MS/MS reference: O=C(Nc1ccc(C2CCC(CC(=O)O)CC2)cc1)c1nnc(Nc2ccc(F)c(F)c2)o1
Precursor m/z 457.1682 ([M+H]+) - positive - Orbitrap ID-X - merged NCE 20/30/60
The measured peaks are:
#mass,RA
43.0290,0.166
81.0698,0.047
128.0308,0.069
153.0260,0.163
169.0335,0.127
198.0477,1.000
224.1080,0.051
